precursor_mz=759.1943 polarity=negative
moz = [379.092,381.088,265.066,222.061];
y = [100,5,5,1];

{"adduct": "[2M-H]-", "formula": "C18H18F2N2O3S", "precursor_ion": "C36H35F4N4O6S2-", "instrument": "Bruker timsTOF Pro 2", "collision_energy": "20/40/60 eV combined", "ccs": "256.0"}
